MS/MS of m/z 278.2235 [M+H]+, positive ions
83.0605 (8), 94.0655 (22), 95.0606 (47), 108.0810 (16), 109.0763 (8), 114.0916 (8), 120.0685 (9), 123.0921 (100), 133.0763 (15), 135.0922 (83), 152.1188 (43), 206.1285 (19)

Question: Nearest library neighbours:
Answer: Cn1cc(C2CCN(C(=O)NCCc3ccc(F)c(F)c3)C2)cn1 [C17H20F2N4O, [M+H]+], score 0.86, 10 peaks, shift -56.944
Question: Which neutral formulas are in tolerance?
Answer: C13H28FN3O2 (-1.2 ppm), C16H27N3O (+2.9 ppm), C14H32NO2P (-3.0 ppm), C9H24FN9 (+8.5 ppm), C13H31N3OS (-9.2 ppm); 6 CHNOPSFCl formulas within 10 ppm
Question: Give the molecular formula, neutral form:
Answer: C16H27N3O
Question: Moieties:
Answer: amide, pyrrolidine, pyrazole
Question: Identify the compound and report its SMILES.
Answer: CCCC(CCC)C(=O)N1CCC(c2cnn(C)c2)C1
Question: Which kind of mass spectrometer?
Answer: Bruker timsTOF Pro 2
Question: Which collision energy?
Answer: 40 eV
Question: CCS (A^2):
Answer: 170.6
